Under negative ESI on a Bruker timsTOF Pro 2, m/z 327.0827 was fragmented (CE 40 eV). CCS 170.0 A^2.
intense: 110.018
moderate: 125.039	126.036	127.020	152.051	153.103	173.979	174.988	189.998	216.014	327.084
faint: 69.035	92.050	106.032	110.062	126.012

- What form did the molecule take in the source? [M-H]-
- Give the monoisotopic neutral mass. 328.0893
- Which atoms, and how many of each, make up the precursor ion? C14H16FN2O4S-
- What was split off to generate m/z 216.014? C6H9NO
- From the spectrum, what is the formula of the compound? C14H17FN2O4S
- Total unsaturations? 7
- Any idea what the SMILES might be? Cc1noc(C)c1CC(C)NS(=O)(=O)c1cc(O)cc(F)c1
